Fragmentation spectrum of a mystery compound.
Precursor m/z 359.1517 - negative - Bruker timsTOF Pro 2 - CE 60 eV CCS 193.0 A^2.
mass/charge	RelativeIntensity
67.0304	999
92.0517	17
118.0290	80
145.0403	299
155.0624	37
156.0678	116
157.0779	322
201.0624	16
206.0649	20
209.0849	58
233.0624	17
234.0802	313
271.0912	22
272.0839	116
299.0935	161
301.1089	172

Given [M-H]-, one obtains M = 359.1517 + 1.0073 = 360.1590 Da.
Filtering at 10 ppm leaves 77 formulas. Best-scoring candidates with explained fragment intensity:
C13H22ClFN8O +0.2 ppm, 85%
C14H20N10S -0.9 ppm, 84%
C21H20N4O2 +1.0 ppm, 99%
C11H18F2N10O2 +2.1 ppm, 88%
C16H20F4N4O +4.6 ppm, 93%
Preferred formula C21H20N4O2 -- +1.0 ppm, RDBE 14, strongest fragment support.
Consistent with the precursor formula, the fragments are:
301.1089 C18H13N4O-, loss of C3H6O
299.0935 C18H11N4O-, loss of C3H8O
234.0802 C15H10N2O-, loss of C6H9N2O
157.0779 C10H9N2-, loss of C11H10N2O2
145.0403 C8H5N2O-, loss of C13H14N2O
118.0290 C7H4NO-, loss of C14H15N3O
67.0304 C3H3N2-, loss of C18H16N2O2
Fragment-to-structure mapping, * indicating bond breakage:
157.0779 *c1cccc(Cn2ccnc2)c1
67.0304 *n1ccnc1
The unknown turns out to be N-cyclopropyl-2-{3-[(1H-imidazol-1-yl)methyl]benzamido}benzamide; its formula is C21H20N4O2 and its SMILES is O=C(Nc1ccccc1C(=O)NC1CC1)c1cccc(Cn2ccnc2)c1.
